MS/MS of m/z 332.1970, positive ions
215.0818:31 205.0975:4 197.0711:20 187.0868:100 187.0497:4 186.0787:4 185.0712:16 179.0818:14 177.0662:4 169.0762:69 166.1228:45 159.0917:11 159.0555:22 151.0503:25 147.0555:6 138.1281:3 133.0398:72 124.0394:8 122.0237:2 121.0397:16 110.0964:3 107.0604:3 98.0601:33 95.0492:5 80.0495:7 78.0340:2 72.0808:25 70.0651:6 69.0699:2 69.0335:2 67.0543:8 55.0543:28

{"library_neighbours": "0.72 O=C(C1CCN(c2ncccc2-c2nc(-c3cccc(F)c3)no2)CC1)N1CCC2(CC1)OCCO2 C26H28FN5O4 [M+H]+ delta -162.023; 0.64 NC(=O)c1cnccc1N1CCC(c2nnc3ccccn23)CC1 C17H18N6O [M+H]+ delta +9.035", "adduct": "[M+H]+", "neutral_mass": "331.1896", "formula": "C18H25N3O3", "smiles": "CCOC(=O)c1cccnc1N1CCC(C(=O)N2CCCC2)CC1", "name": "ethyl 2-[4-(pyrrolidine-1-carbonyl)piperidin-1-yl]pyridine-3-carboxylate", "instrument": "Orbitrap ID-X", "collision_energy": "NCE 60"}
